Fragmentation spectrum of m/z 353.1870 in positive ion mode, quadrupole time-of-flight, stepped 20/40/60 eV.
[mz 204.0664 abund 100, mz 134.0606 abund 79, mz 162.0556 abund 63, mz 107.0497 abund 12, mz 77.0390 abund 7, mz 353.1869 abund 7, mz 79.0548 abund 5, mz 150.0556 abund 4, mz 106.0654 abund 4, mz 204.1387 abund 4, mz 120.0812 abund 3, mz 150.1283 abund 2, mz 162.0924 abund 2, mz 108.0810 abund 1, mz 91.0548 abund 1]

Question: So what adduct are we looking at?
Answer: [M+H]+
Question: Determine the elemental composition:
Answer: C21H24N2O3
Question: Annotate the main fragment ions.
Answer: 204.0664 C11H10NO3+; 162.0556 C9H8NO2+; 134.0606 C8H8NO+; 107.0497 C7H7O+; 77.0390 C6H5+
Question: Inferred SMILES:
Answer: CC(C)c1ccc(N(C)C(=O)CCN2C(=O)COc3ccccc32)cc1
